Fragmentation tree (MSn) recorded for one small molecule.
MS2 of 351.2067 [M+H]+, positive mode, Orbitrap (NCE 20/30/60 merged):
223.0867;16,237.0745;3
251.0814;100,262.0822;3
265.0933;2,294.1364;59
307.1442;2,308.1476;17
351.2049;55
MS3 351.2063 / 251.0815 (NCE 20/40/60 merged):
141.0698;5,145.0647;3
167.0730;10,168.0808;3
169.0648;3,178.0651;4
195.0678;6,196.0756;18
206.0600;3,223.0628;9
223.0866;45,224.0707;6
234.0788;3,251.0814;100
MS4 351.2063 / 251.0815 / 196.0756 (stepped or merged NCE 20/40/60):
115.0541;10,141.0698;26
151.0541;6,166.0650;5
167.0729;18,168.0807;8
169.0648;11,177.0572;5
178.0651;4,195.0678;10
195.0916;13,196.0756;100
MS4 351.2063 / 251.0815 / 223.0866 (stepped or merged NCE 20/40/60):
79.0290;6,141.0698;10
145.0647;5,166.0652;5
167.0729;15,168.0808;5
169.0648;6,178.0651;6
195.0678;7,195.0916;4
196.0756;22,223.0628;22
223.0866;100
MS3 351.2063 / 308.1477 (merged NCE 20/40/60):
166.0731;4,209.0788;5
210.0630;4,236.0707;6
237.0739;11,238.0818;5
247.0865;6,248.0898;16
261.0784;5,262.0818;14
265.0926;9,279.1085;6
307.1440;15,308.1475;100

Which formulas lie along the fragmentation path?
C22H27N2O2+, minus C7H16 gives C15H11N2O2+, minus C2HNO gives C13H10NO+
C22H27N2O2+, minus C7H16 gives C15H11N2O2+, minus CO gives C14H11N2O+
FORMULA	C22H26N2O2
NAME	Solvent blue 35
SMILES	CCCCNc1ccc(NCCCC)c2c1C(=O)c1ccccc1C2=O
